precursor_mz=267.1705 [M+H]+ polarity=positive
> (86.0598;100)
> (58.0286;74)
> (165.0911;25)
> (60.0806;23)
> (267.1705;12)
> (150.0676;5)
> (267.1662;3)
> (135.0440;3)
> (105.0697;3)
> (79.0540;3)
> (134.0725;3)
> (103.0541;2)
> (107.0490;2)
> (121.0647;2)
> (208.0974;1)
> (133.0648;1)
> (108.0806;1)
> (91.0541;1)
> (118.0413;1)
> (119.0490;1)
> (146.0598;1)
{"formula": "C14H22N2O3", "smiles": "O(C)c1ccc(CCNC(=O)N(C)CC)cc1OC", "instrument": "Orbitrap ID-X", "collision_energy": "NCE 20/30/60 merged"}
